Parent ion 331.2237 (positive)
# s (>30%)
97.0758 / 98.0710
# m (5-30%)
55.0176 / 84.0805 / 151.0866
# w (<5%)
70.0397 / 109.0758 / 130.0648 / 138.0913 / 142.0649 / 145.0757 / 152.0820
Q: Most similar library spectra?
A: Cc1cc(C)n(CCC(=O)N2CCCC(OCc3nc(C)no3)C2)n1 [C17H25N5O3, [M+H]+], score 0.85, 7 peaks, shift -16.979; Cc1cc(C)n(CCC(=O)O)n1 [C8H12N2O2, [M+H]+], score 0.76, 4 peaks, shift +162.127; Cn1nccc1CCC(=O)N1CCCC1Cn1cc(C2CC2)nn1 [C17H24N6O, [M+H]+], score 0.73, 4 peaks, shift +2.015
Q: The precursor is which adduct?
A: [M+H]+
Q: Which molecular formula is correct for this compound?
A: C17H26N6O
Q: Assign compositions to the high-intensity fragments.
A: 151.0866 C8H11N2O+; 98.0710 C4H8N3+; 97.0758 C5H9N2+; 84.0805 C5H10N+; 55.0176 C3H3O+
Q: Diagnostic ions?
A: 84.0805 = tetrahydropyridinium (piperidine type)
Q: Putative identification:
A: 3-(3,5-DIMETHYL-1H-PYRAZOL-1-YL)-1-[2-(4-ETHYL-4H-1,2,4-TRIAZOL-3-YL)PIPERIDIN-1-YL]PROPAN-1-ONE
Q: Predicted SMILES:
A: CCn1cnnc1C1CCCCN1C(=O)CCn1nc(C)cc1C
Q: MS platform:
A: Orbitrap ID-X
Q: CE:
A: 60% (normalized)
